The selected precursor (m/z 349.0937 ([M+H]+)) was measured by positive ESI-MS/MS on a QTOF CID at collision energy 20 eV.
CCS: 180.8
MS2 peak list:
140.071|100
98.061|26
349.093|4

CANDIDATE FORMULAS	C19H8N8 (-2.2 ppm), C15H16ClF3N2O2 (+3.4 ppm), C10H17Cl2F3N6 (+5.9 ppm); 107 CHNOPSFCl formulas within 10 ppm
FORMULA	C15H16ClF3N2O2
SMILES	O=C(CCN1CCCC1=O)NC(c1ccc(Cl)cc1)C(F)(F)F
